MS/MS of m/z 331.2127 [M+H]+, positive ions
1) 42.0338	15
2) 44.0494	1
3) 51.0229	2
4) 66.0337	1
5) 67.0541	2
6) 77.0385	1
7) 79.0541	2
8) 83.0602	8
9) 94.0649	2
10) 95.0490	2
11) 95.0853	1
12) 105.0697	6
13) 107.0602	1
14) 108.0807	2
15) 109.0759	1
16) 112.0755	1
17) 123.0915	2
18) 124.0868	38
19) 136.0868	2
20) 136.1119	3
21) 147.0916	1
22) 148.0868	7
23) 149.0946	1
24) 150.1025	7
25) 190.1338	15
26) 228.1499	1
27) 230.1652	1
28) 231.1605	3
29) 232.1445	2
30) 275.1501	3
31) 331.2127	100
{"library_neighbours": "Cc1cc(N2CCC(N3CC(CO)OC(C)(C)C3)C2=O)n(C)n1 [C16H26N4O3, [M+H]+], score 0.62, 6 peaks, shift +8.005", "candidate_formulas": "C18H26N4O2 (-0.5 ppm), C18H34OS2 (+1.0 ppm), C11H26N10S (-2.5 ppm), C13H29F3N4S (-3.3 ppm), C15H27FN4O3 (-3.9 ppm); 12 CHNOPSFCl formulas within 5 ppm", "formula": "C18H26N4O2", "precursor_ion": "C18H27N4O2+", "fragments": "190.1338 C11H16N3+, 150.1025 C8H12N3+, 148.0868 C8H10N3+, 124.0868 C6H10N3+, 105.0697 C8H9+, 42.0338 C2H4N+", "smiles": "Cc1cc(N2C3CCC2CC2(C3)CN(C)C(=O)C(C)O2)nc(C)n1", "instrument": "Orbitrap ID-X, MSn scans merged into one pseudo-MS2", "collision_energy": "merged NCE 20/40/60/75"}
